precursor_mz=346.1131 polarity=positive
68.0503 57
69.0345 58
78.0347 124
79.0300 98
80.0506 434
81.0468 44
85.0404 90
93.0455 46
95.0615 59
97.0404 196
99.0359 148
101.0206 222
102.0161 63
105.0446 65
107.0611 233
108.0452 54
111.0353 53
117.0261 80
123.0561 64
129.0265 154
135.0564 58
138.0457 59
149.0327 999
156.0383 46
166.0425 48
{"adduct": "[M+H]+", "formula": "C13H14F3N5O3", "fragments": "149.0327 C5H4F3N2+, 117.0261 C4H3F2N2+, 105.0446 C6H5N2+, 85.0404 C3H5N2O+, 69.0345 C4H5O+", "groups": "amide; pyrazole; trifluoromethyl", "smiles": "O=C(Cn1ccc(C(F)(F)F)n1)NC1COCC1Oc1cn[nH]c1", "name": "N-[(3S,4S)-4-(1H-pyrazol-4-yloxy)oxolan-3-yl]-2-[3-(trifluoromethyl)-1H-pyrazol-1-yl]acetamide", "instrument": "Bruker timsTOF Pro 2", "collision_energy": "60 eV", "ccs": "168.8"}
